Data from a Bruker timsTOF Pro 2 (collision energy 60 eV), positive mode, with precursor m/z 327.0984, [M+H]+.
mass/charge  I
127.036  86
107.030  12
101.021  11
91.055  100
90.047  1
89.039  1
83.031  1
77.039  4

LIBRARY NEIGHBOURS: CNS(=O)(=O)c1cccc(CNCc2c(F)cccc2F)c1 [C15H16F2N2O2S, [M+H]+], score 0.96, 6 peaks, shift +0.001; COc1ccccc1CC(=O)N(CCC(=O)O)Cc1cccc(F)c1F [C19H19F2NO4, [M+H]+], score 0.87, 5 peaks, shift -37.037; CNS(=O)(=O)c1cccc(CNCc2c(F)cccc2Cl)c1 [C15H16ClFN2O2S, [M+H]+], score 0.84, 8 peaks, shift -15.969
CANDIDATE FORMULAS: C18H10N6O (-1.5 ppm), C15H16F2N2O2S (+3.3 ppm), C17H17ClF2O2 (+8.0 ppm); 76 CHNOPSFCl formulas within 10 ppm
FORMULA: C15H16F2N2O2S
SMILES: CNS(=O)(=O)c1cccc(CNCc2cc(F)ccc2F)c1
NAME: 3-({[(2,5-difluorophenyl)methyl]amino}methyl)-N-methylbenzene-1-sulfonamide
